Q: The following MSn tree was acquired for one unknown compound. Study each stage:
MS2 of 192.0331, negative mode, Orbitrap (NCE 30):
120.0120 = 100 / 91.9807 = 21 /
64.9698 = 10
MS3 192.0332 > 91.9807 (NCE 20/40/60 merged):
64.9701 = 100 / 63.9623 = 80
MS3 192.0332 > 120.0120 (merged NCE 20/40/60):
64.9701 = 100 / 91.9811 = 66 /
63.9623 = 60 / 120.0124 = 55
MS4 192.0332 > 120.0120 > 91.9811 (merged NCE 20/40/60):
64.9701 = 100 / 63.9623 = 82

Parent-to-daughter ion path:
C6H10NO4S- -(C5H8O2)-> CH2NO2S-
C6H10NO4S- -(C3H4O2)-> C3H6NO2S- -(C2H4)-> CH2NO2S-
Q: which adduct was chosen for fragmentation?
[M-H]-
Anyone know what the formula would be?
C6H11NO4S
Annotation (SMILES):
O=C(O)CCN1CCCS1(=O)=O
